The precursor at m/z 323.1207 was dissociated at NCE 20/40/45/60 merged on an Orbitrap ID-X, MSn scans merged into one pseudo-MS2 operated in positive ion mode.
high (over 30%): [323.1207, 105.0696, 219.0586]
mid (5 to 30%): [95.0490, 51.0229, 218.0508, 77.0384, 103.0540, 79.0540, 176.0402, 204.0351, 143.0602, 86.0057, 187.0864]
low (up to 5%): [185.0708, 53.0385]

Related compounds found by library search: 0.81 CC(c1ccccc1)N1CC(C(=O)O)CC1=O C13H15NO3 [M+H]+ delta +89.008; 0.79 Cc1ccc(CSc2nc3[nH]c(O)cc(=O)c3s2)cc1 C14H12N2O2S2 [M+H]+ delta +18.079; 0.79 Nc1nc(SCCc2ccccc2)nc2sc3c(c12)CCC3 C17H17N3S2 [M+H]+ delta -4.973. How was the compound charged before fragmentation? [M+H]+. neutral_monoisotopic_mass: 322.1140. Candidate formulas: C9H22ClF2N4O2P (-0.8 ppm), C19H18N2OS (-1.7 ppm), C13H21Cl2FN4 (+2.2 ppm), C15H21ClF2O3 (-4.1 ppm), C11H17ClF2N6O (+4.3 ppm); 28 CHNOPSFCl formulas within 5 ppm. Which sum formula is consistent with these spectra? C19H18N2OS. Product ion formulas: 219.0586 C11H11N2OS+, 105.0696 C8H9+, 95.0490 C6H7O+. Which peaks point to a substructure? 77.0384 = phenyl. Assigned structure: COc1ccc(-c2ccc(SCc3ccccc3C)nn2)cc1.
